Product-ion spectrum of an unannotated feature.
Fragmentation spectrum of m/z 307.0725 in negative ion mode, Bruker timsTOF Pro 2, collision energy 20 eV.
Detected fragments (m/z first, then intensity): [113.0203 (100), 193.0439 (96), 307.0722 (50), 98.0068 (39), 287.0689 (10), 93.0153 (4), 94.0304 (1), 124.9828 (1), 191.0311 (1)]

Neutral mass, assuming [M-H]-: 307.0725 + 1.0073 = 308.0798 Da.
66 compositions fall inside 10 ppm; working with C15H14F2N2OS (+0.9 ppm; RDBE 9).
The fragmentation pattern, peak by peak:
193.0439 C9H9N2OS-, loss of C6H4F2
113.0203 C6H3F2-, loss of C9H10N2OS
98.0068 C4H4NS-, loss of C11H9F2NO
Pretty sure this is s1cc(C)nc1C(NC(=O)c1cccc(F)c1F)C1CC1 - formula checks out as C15H14F2N2OS.
Stereochemistry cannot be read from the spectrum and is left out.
